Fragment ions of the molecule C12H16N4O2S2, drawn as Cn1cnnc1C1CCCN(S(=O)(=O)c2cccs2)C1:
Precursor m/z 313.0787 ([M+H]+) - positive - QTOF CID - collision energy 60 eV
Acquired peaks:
{"peaks": {"68.050": [2, "C4H6N+"],"81.046": [3, "C4H5N2+"],"82.066": [15, "C5H8N+"],"83.073": [6, "C5H9N+"],"84.056": [18, "C3H6N3+"],"96.056": [3, "C4H6N3+"],"97.064": 8,"98.991": 7,"108.057": [11, "C5H6N3+"],"109.076": [2, "C6H9N2+"],"110.072": [100, "C5H8N3+"],"122.072": [9, "C6H8N3+"],"124.087": [7, "C6H10N3+"],"134.072": [7, "C7H8N3+"],"136.087": [23, "C7H10N3+"],"137.087": 6,"146.957": [13, "C4H3O2S2+"]}}
Ion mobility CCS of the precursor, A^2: 163.4
